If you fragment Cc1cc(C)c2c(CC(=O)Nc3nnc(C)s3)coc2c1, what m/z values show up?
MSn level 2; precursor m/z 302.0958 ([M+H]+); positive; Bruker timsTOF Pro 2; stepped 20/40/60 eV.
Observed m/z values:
69.0089 2
75.0017 3
91.0547 17
99.0018 10 C3H3N2S+
100.9811 4
115.0544 12 C9H7+
116.0280 29 C3H6N3S+
116.0623 17 C9H8+
129.0703 6 C10H9+
131.0862 18 C10H11+
142.0074 95 C4H4N3OS+
144.0572 2
159.0811 79 C11H11O+
161.0974 5 C11H13O+
187.0760 100 C12H11O2+
302.0966 19 C15H16N3O2S+
Collision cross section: 168.9
